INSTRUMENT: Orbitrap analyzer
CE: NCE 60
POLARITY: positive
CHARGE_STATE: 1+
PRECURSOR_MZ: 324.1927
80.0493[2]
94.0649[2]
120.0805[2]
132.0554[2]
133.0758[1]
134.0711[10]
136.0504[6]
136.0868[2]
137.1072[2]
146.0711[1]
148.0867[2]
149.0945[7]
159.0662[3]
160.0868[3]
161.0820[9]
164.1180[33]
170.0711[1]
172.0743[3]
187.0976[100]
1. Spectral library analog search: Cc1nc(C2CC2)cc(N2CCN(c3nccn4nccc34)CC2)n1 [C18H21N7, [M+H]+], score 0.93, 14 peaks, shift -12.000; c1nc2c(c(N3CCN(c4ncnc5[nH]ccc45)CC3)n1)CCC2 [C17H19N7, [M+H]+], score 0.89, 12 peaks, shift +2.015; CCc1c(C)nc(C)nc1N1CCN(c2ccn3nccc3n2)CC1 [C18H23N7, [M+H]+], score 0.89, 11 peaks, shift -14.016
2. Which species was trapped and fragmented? [M+H]+
3. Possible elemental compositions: C17H21N7 (-1.3 ppm), C16H25N3O4 (+2.8 ppm), C14H22FN7O (-4.8 ppm); 12 CHNOPSFCl formulas within 5 ppm
4. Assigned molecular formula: C17H21N7
5. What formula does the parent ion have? C17H22N7+
6. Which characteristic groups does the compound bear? piperazine; pyrazole; pyrimidine
7. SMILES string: CCc1c(C)ncnc1N1CCN(c2nccn3nccc23)CC1
